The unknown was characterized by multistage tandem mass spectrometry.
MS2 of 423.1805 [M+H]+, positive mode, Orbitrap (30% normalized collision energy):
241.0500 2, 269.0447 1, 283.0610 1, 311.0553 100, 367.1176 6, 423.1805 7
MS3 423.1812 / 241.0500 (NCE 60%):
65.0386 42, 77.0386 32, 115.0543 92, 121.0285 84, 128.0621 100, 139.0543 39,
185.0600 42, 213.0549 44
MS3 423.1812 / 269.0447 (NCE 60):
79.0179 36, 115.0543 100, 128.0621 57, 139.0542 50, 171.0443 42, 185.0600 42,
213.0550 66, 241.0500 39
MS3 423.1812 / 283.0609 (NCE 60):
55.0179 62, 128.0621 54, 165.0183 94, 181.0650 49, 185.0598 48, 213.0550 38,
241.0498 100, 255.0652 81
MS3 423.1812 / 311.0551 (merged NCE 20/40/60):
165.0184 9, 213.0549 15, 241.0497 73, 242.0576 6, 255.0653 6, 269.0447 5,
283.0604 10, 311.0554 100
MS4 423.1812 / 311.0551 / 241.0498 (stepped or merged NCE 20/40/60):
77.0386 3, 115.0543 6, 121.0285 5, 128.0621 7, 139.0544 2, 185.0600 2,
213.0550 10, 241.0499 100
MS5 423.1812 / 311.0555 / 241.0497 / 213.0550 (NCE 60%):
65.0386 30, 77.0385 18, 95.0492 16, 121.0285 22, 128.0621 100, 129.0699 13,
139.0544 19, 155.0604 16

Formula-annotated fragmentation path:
C25H27O6+, minus C11H18O2 gives C14H9O4+
C25H27O6+, minus C10H18O gives C15H9O5+
C25H27O6+, minus C9H16O gives C16H11O5+
C25H27O6+, minus C8H16 gives C17H11O6+, minus C3H2O2 gives C14H9O4+, minus CO gives C13H9O3+
Formula	C25H26O6
Np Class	Shikimates and Phenylpropanoids / Flavonoids
Smiles	CC(C)=CCc1c(-c2ccc(O)cc2O)oc2c(CC=C(C)C)c(O)cc(O)c2c1=O
Name	Mulberrin
Reported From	Morus alba, Artocarpus heterophyllus, Morus mongolica, Morus indica and 6 more
